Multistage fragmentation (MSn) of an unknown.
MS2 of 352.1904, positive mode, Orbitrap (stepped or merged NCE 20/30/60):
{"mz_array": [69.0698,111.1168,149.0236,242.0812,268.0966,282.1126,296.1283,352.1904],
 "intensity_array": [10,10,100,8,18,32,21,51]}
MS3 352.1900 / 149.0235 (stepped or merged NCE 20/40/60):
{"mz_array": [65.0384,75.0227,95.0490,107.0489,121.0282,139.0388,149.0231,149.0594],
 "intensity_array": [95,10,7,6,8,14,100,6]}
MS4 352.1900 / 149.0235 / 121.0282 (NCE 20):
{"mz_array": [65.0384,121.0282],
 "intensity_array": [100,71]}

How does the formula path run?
C22H26NO3+, minus C14H21N gives C8H5O3+, minus CO gives C7H5O2+
{"adduct": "[M+H]+", "formula": "C22H25NO3", "class": "Tetralins", "name": "Tamibarotene", "smiles": "CC1(C)CCC(C)(C)c2cc(NC(=O)c3ccc(C(=O)O)cc3)ccc21"}
